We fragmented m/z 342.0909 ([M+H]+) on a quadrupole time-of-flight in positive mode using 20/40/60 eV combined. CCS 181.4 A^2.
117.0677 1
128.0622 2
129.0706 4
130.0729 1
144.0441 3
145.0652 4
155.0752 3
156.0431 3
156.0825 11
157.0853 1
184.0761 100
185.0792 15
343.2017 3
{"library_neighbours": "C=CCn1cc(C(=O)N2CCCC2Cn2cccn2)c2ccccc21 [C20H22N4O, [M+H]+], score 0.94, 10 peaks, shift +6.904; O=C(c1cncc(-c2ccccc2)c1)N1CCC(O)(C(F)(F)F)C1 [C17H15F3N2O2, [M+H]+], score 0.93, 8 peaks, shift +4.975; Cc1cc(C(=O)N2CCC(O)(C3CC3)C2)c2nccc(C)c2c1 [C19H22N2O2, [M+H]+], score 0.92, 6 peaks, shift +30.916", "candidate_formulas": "C17H15N3O3S (+0.6 ppm), C15H17F2N3S2 (+1.3 ppm), C18H8FN7 (+3.2 ppm), C22H12FNO2 (-4.6 ppm), C11H15ClF3N5O2 (-8.8 ppm); 83 CHNOPSFCl formulas within 10 ppm", "formula": "C17H15N3O3S", "precursor_ion": "C17H16N3O3S+", "smiles": "C=CCn1cc(C(=O)NCc2nc(C(=O)O)cs2)c2ccccc21"}
